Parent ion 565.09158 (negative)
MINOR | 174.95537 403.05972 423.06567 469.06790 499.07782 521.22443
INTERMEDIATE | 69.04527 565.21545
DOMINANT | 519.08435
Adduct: [M+HCOO]-
Neutral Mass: 520.0937
Formula: C21H18ClF5N4O4
Fragments: 519.08435 C21H17ClF5N4O4-
Neutral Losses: CH2O2 (formic acid from the adduct) to 519.08435
Smiles: CCn1c(CO)nn(-c2cc(OC(C)C(F)(F)F)c(C(=O)Nc3c(F)cccc3Cl)cc2F)c1=O
Instrument: Orbitrap ID-X
Collision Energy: 20% (normalized)
